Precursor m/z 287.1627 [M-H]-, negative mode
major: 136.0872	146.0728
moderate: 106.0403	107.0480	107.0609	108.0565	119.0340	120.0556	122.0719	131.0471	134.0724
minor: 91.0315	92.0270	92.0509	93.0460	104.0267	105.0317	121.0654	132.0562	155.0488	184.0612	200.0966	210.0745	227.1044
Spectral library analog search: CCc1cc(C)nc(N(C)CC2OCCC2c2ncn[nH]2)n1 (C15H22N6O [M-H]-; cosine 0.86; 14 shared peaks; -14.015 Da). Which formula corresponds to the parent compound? C14H20N6O. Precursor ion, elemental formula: C14H19N6O-. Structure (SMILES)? Cc1cc(C)nc(N(C)CC2OCCC2c2ncn[nH]2)n1. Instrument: Bruker timsTOF Pro 2. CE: 60 eV. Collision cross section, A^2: 176.3.
